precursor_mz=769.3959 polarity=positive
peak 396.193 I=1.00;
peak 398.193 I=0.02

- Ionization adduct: [2M+Na]+
- Monoisotopic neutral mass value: 373.2035
- What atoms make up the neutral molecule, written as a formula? C17H31N3O4S
- Total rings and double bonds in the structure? 4
- MS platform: Bruker timsTOF Pro 2
- CE: stepped 20/40/60 eV
- CCS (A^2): 270.8
